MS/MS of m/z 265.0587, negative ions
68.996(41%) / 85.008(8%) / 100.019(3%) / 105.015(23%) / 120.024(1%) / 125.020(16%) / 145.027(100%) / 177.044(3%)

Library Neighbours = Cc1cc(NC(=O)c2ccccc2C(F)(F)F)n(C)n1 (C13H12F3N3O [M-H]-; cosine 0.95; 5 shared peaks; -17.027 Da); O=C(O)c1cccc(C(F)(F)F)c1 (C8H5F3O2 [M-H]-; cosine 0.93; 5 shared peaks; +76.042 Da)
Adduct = [M-H]-
Formula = C13H9F3N2O
Precursor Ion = C13H8F3N2O-
Groups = amide, benzene ring, pyridine, trifluoromethyl
Smiles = O=C(Nc1cccnc1)c1ccccc1C(F)(F)F
Instrument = Bruker timsTOF Pro 2
Collision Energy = 60 eV
Ccs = 152.5
